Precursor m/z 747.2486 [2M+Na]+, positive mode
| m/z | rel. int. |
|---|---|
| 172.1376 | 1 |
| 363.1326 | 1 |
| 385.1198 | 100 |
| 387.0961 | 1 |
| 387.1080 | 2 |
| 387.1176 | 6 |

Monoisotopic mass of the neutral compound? 362.1300. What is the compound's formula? C18H22N2O4S. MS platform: Bruker timsTOF Pro 2. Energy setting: 60 eV. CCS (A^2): 266.4.
